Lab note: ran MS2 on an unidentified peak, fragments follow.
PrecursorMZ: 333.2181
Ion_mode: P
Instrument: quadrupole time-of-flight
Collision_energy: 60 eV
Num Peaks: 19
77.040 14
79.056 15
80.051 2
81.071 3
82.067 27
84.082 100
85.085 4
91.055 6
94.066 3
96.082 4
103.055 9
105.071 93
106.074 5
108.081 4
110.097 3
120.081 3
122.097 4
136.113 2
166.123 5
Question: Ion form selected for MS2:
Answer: [M+H]+
Question: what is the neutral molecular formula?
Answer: C19H28N2O3
Question: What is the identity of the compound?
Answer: 2-[2-(4-hydroxyoxan-3-yl)pyrrolidin-1-yl]-N-[(3-methylphenyl)methyl]acetamide
Question: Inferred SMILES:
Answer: Cc1cccc(CNC(=O)CN2CCCC2C2COCCC2O)c1
